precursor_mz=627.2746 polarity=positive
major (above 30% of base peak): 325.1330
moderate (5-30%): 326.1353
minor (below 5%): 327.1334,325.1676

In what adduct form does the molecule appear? [2M+Na]+
MolecularFormula: C17H19FN2O2
Double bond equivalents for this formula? 9
MS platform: Bruker timsTOF Pro 2
Which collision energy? 20 eV
Collision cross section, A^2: 255.8
